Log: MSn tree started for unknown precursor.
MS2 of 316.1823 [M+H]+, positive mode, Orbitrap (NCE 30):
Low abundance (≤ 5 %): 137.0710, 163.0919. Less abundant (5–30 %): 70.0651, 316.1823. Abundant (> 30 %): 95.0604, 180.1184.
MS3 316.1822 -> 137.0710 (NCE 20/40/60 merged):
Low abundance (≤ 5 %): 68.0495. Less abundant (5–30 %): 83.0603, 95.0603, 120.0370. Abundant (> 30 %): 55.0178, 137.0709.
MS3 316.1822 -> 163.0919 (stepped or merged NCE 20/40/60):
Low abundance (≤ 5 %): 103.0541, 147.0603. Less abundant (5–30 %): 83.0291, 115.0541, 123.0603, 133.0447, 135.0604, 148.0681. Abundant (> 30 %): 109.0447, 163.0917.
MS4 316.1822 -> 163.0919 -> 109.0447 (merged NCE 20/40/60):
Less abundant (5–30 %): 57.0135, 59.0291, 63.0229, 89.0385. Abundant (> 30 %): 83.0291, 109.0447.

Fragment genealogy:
C18H23FN3O+ -(C11H14FN)-> C7H9N2O+
C18H23FN3O+ -(C7H11N3O)-> C11H12F+ -(C4H6)-> C7H6F+
Q: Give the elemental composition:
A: C18H22FN3O
Q: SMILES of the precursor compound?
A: Cn1cc(CCC(=O)N2CCCC2Cc2cccc(F)c2)cn1
Q: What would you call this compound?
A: 1-{2-[(3-fluorophenyl)methyl]pyrrolidin-1-yl}-3-(1-methyl-1H-pyrazol-4-yl)propan-1-one
